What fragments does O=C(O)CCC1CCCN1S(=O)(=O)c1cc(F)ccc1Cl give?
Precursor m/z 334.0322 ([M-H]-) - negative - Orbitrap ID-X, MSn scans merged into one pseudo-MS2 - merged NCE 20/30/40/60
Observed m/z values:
> m/z 63.9622: 13 "O2S-"
> m/z 64.9699: 21 "HO2S-"
> m/z 77.9654: 68 "NO2S-"
> m/z 88.0193: 4
> m/z 95.0299: 2 "C6H4F-"
> m/z 108.0255: 15
> m/z 128.9910: 7 "C6H3ClF-"
> m/z 144.0021: 44
> m/z 144.9862: 2
> m/z 158.9917: 5 "C6H4FO2S-"
> m/z 192.9526: 8
> m/z 207.9639: 82 "C6H4ClFNO2S-"
> m/z 226.0802: 13
> m/z 254.0651: 3 "C12H13FNO2S-"
> m/z 290.0418: 78 "C12H14ClFNO2S-"
> m/z 334.0317: 100 "C13H14ClFNO4S-"
